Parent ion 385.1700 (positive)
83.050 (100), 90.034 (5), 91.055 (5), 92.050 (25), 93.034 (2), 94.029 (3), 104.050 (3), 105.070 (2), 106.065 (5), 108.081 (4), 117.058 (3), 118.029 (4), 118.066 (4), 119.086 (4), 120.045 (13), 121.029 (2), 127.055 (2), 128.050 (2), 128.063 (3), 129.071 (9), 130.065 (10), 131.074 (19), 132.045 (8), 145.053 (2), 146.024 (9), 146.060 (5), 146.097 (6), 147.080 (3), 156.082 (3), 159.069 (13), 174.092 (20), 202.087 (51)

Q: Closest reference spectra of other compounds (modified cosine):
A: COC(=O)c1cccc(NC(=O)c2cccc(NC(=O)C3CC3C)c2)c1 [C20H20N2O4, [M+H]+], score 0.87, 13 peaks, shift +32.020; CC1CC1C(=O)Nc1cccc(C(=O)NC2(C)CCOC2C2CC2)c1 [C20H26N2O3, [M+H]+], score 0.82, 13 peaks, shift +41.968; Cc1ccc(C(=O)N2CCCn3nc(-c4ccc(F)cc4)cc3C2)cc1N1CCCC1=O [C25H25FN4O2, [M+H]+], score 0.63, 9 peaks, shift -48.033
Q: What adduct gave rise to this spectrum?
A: [M+H]+
Q: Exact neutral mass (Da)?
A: 384.1620
Q: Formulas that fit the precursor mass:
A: C20H24N4O2S (+1.9 ppm), C15H24F4N4OS (+5.3 ppm), C21H25N2O3P (+6.4 ppm); 99 CHNOPSFCl formulas within 10 ppm
Q: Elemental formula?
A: C20H24N4O2S
Q: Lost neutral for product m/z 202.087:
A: C8H13N3S
Q: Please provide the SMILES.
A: CC1CC1C(=O)Nc1cccc(C(=O)Nc2ncc(C3CCNCC3)s2)c1
Q: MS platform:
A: Bruker timsTOF Pro 2
Q: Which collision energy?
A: 60 eV
Q: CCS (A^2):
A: 188.3
